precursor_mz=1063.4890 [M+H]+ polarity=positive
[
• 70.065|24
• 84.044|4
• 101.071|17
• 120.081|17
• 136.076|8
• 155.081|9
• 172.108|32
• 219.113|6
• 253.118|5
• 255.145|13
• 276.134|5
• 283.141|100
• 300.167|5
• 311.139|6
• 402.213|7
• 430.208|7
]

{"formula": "C54H66N10O13", "fragments": "311.139 C18H19N2O3+, 253.118 C12H17N2O4+, 136.076 C8H10NO+, 120.081 C8H10N+, 70.065 C4H8N+", "name": "chemerin C-terminal peptide", "smiles": "CC(NC(=O)C(Cc1ccccc1)NC(=O)C(CCC(N)=O)NC(=O)CNC(=O)C1CCCN1C(=O)C(Cc1ccccc1)NC(=O)C(N)Cc1ccc(O)cc1)C(=O)NC(Cc1ccccc1)C(=O)NC(CO)C(=O)O", "instrument": "Orbitrap ID-X", "collision_energy": "30% (normalized)"}
